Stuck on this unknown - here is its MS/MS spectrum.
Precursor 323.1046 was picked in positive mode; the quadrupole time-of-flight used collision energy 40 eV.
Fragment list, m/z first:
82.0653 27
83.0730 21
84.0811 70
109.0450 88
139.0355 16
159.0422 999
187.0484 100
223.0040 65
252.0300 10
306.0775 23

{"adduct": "[M+H]+", "precursor_ion": "C13H18F3N2O2S+", "fragments": "223.0040 C8H6F3O2S+; 159.0422 C8H6F3+; 84.0811 C5H10N+", "formula": "C13H17F3N2O2S", "smiles": "Cc1ccc(C(F)(F)F)cc1S(=O)(=O)N1CCCC1CN"}
